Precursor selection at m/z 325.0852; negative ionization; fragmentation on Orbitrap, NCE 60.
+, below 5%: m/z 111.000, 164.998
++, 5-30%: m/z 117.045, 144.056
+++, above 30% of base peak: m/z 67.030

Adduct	[M-H]-
Formula	C17H15ClN4O
Precursor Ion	C17H14ClN4O-
Fragments	144.056 C8H6N3-; 117.045 C7H5N2-; 67.030 C3H3N2-
Smiles	CC(NC(=O)c1ccc(-n2cccn2)nc1)c1ccc(Cl)cc1
